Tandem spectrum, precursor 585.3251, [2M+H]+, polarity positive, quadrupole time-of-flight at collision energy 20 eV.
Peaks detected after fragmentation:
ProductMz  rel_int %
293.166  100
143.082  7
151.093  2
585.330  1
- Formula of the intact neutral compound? C16H21FN2O2
- Elucidated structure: CCC(NC(=O)C1CCCC(=O)N1)c1ccc(C)c(F)c1
